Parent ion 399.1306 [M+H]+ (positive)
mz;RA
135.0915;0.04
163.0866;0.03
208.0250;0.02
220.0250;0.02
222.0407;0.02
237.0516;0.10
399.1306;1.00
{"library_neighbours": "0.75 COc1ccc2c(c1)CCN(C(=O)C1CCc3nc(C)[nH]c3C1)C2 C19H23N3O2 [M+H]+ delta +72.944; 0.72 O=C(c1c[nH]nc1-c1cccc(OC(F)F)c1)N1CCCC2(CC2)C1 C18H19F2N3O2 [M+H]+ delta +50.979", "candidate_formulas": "C20H22N4OS2 (-0.5 ppm), C13H19F4N6O2P (-2.5 ppm), C9H16F6N8O3 (-4.1 ppm), C17H20F6N2S (-4.6 ppm); 88 CHNOPSFCl formulas within 5 ppm", "formula": "C20H22N4OS2", "smiles": "Cc1nc(-c2cc3c(s2)CCN(C(=O)C2CCc4cnn(C)c4C2)C3)cs1", "instrument": "Orbitrap ID-X", "collision_energy": "20% (normalized)"}
